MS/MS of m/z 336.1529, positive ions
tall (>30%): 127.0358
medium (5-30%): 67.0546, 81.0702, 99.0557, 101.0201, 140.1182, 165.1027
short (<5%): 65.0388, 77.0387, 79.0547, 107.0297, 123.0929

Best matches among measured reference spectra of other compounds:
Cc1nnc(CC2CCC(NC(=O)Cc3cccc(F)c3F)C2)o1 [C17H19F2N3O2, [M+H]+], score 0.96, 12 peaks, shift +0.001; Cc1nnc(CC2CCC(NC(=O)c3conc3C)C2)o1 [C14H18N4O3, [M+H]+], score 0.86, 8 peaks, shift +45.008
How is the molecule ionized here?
[M+H]+
Possible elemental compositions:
C17H19F2N3O2 (+3.3 ppm), C11H21N5O7 (+4.6 ppm), C12H17F4N7 (-7.6 ppm), C12H22FN5O3S (+8.6 ppm), C10H24F3N5S2 (+9.3 ppm); 42 CHNOPSFCl formulas within 10 ppm
Formula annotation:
C17H19F2N3O2
Label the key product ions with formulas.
165.1027 C9H13N2O+; 127.0358 C7H5F2+; 99.0557 C4H7N2O+; 81.0702 C6H9+; 67.0546 C5H7+
Structure, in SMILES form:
Cc1nnc(CC2CCC(NC(=O)Cc3c(F)cccc3F)C2)o1
What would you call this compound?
2-(2,6-difluorophenyl)-N-[(1S,3R)-3-[(5-methyl-1,3,4-oxadiazol-2-yl)methyl]cyclopentyl]acetamide
Which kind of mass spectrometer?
Bruker timsTOF Pro 2
CE:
60 eV
CCS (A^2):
175.5
